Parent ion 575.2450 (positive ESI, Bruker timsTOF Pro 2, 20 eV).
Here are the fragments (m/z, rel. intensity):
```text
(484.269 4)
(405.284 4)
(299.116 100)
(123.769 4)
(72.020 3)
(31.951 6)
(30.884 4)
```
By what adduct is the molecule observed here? [2M+Na]+. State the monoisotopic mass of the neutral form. 276.1274. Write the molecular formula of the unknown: C15H17FN2O2. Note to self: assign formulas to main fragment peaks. 299.116 C15H17FN2NaO2+.
